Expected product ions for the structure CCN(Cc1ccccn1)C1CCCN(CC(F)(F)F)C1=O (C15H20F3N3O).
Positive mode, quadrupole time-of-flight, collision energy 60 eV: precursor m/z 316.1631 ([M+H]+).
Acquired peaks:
Tall [over 30%] at m/z 92.0501 / 107.0610 / 110.0218 / 152.0689 / 167.0798.
Medium [5 to 30%] at m/z 80.0504 / 82.0659 / 83.0112 / 98.0969 / 150.0531 / 180.0880 / 195.0746.
CCS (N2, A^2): 164.8
